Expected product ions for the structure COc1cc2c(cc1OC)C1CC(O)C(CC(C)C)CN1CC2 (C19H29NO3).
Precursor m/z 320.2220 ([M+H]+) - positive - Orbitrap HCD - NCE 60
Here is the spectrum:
peaks:
- [150.068, 58, "C9H10O2+"]
- [165.091, 100, "C10H13O2+"]
- [190.087, 55, "C11H12NO2+"]
- [192.102, 37, "C11H14NO2+"]
- [205.110, 30, "C12H15NO2+"]
- [230.118, 46, "C14H16NO2+"]
- [274.181, 51, "C17H24NO2+"]
- [286.181, 41, "C18H24NO2+"]
